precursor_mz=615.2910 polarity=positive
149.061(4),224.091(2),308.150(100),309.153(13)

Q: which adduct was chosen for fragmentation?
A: [2M+H]+
Q: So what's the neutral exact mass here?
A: 307.1420
Q: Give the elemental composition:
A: C16H21NO5
Q: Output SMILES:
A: COCc1cccc(C(=O)N(CC(=O)O)C2CCOCC2)c1
Q: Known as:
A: 2-{1-[3-(methoxymethyl)phenyl]-N-(oxan-4-yl)formamido}acetic acid
Q: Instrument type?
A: Bruker timsTOF Pro 2
Q: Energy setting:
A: 20 eV
Q: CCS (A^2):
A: 240.2
